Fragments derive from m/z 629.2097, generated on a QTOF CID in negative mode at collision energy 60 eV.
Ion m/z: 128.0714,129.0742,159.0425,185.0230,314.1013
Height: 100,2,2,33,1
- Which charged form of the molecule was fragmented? [2M-H]-
- Assigned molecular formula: C15H16F3NO3
- What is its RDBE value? 7
- What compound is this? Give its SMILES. O=C(O)C1CCCN(C(=O)Cc2ccc(C(F)(F)F)cc2)C1
